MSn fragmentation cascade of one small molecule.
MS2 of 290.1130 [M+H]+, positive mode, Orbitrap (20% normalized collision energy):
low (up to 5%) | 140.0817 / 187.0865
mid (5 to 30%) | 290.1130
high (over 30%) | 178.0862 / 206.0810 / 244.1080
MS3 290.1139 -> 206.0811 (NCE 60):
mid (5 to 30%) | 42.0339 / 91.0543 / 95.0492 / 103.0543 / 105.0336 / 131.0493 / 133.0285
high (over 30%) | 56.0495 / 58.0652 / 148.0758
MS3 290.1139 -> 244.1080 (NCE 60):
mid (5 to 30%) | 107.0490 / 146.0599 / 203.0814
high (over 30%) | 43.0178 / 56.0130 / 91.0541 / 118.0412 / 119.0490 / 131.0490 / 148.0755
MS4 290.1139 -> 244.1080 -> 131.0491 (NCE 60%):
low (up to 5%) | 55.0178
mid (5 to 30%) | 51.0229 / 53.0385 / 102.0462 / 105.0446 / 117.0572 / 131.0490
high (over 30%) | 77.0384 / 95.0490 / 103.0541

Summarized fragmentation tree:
C14H16N3O4+ -(C3H4N2O)-> C11H12NO3+
C14H16N3O4+ -(CH2O2)-> C13H14N3O2+ -(C4H7N3O)-> C9H7O+
formula	C14H15N3O4
smiles	c1cccc2c1C(C(=O)O)N(Cc1noc(C)n1)CCO2
